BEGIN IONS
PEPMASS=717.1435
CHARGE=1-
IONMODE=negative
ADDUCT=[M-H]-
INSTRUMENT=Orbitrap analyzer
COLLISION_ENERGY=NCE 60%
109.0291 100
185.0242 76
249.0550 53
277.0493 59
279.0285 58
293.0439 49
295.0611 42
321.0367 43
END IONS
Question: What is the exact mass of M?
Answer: 718.1534
Question: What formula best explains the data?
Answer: C36H30O16
Question: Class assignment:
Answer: Phenylpropanoids and polyketides > 2-arylbenzofuran flavonoids
Question: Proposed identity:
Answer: Salvianolic acid B
Question: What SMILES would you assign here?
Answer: O=C(C=Cc1ccc(O)c2c1C(C(=O)OC(Cc1ccc(O)c(O)c1)C(=O)O)C(c1ccc(O)c(O)c1)O2)OC(Cc1ccc(O)c(O)c1)C(=O)O
